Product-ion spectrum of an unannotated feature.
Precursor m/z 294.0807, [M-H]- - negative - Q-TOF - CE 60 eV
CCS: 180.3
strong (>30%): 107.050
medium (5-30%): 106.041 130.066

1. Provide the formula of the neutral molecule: C14H17NO4S
2. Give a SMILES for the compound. Cc1ccccc1OCC(=O)NC1(C(=O)O)CCSC1
